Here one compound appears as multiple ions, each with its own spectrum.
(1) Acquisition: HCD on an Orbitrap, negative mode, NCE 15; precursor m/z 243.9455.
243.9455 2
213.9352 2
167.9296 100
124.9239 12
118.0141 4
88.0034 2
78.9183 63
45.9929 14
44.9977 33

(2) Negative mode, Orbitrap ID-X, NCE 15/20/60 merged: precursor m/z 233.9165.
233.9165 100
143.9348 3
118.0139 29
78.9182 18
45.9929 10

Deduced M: 198.9473 from 243.9455 as [M+HCOO]-; 198.9471 from 233.9165 as [M+Cl]-.
{"formula": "C3H6BrNO4", "fragments": "from the [M+HCOO]- precursor, 167.9296 C2H3BrNO3-, 118.0141 C3H4NO4-, 78.9183 Br-, 45.9929 NO2-", "name": "bronopol", "smiles": "O=[N+]([O-])C(Br)(CO)CO"}
